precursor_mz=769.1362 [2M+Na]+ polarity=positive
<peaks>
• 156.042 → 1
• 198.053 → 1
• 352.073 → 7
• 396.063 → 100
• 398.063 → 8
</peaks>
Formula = C17H15N3O5S
Rdbe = 12
Smiles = CCOC(=O)c1ccccc1NC(=O)Cn1c(-c2cccs2)noc1=O
Instrument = Bruker timsTOF Pro 2
Collision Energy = stepped 20/40/60 eV
Ccs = 265.5
